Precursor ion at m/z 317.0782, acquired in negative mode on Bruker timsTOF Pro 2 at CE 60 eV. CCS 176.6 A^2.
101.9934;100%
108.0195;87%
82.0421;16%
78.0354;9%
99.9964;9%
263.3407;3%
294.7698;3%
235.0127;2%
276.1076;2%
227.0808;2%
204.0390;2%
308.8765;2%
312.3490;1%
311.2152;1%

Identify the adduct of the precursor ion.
[M-H]-
Formula:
C13H16F2N2O3S
Key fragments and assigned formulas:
82.0421 C5H6O-, 78.0354 C5H4N-
Best-matching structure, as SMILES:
O=C(NCCc1cc(F)ccc1F)N1CCS(=O)(=O)CC1
